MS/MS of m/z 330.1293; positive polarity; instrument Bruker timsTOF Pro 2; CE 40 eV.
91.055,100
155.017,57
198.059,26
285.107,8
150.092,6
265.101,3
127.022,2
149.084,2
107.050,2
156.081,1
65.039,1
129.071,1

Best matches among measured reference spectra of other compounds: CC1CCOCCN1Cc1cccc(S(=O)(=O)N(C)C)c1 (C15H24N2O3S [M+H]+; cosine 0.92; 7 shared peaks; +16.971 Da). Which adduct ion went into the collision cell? [M+H]+. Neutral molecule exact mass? 329.1209. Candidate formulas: C14H20FN3O3S (+3.3 ppm), C12H22F3N3S2 (+3.9 ppm), C13H23Cl2F2N3 (-5.1 ppm); 53 CHNOPSFCl formulas within 10 ppm. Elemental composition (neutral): C14H20FN3O3S. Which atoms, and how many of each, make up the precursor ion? C14H21FN3O3S+. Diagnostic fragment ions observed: 91.055 = benzyl/tropylium. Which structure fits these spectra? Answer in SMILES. CN(C)S(=O)(=O)c1cccc(CN2CC(F)CC2C(N)=O)c1.
